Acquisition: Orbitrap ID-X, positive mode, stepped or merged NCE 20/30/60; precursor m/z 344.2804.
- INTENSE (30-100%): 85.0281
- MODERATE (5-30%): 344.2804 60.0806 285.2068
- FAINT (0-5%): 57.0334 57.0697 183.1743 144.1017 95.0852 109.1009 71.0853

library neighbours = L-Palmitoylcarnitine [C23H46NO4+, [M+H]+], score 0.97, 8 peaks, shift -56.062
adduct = [M]+
formula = C19H38NO4+
fragments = 285.2068 C16H29O4+; 85.0281 C4H5O2+; 60.0806 C3H10N+; 57.0697 C4H9+; 57.0334 C3H5O+
diagnostic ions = 85.0281 = acylcarnitine marker, 60.0806 = protonated trimethylamine, 57.0697 = butyl cation
class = Fatty acid esters
np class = Fatty acids; Fatty esters
name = Lauroylcarnitine
smiles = CCCCCCCCCCCC(=O)OC(CC(=O)O)C[N+](C)(C)C
main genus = Homo
